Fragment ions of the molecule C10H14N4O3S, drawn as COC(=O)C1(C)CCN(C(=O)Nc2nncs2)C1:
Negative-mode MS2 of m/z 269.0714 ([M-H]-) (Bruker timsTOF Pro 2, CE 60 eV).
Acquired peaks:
strong (>30%): 68.0025 110.0368 110.0597 210.0892
medium (5-30%): 80.0500 82.0166 92.0516 94.0289 95.0378 96.0197 108.0455 150.0676
Ion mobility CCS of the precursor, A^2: 163.8
